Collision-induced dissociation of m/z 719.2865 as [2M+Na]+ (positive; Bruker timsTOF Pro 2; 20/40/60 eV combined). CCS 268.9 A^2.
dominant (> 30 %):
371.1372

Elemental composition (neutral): C21H20N2O3.
